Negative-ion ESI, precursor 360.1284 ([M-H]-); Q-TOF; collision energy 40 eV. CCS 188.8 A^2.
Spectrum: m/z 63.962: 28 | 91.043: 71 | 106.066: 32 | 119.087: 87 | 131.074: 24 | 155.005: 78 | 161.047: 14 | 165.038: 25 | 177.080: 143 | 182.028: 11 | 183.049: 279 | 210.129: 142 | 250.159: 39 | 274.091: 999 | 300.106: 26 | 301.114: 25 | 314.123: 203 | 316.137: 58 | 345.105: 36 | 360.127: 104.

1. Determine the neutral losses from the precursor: CH2O2 (formic acid (or H2O + CO)) to 314.123
2. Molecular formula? C19H23NO4S
3. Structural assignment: O=S(=O)(Nc1ccc(C(C)(C)C(=O)O)cc1)c1c(C)cc(C)cc1C
